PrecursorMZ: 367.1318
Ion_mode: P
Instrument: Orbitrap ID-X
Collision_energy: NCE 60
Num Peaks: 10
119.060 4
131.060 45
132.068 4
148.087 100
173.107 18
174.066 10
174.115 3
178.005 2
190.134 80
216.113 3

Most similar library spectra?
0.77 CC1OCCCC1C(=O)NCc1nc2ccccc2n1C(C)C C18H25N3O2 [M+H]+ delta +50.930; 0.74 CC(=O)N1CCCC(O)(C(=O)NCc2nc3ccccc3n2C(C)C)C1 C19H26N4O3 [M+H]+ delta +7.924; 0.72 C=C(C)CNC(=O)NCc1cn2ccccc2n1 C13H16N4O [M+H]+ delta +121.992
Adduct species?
[M+H]+
Assigned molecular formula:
C20H19ClN4O
Assign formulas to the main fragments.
190.134 C11H16N3+; 174.066 C9H8N3O+; 173.107 C11H13N2+; 148.087 C8H10N3+; 131.060 C8H7N2+
Proposed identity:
5-CHLORO-N-[(1-PROPYL-1H-1,3-BENZODIAZOL-5-YL)METHYL]-1H-INDOLE-2-CARBOXAMIDE
Resolved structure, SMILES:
[nH]1c(C(=O)NCc2ccc3c(c2)ncn3CCC)cc2cc(Cl)ccc12
